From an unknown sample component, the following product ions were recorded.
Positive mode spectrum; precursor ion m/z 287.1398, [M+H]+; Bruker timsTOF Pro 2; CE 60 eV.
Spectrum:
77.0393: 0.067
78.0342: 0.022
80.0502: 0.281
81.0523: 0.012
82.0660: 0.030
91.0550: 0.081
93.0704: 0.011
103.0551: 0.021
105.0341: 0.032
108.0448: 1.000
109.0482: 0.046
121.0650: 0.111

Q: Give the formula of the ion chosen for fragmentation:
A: C16H19N2O3+
Q: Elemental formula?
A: C16H18N2O3
Q: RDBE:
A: 9
Q: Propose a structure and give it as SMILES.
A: COC(=O)CC(NC(=O)c1c[nH]cc1C)c1ccccc1
